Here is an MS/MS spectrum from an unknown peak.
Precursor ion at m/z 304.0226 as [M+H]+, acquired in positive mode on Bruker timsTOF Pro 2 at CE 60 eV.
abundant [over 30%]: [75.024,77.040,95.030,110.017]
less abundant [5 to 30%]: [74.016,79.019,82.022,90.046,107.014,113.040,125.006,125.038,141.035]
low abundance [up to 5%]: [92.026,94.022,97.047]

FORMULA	C10H10FN3O3S2
NAME	3-fluoro-4-methoxy-N-(5-methyl-1,3,4-thiadiazol-2-yl)benzene-1-sulfonamide
SMILES	COc1ccc(S(=O)(=O)Nc2nnc(C)s2)cc1F
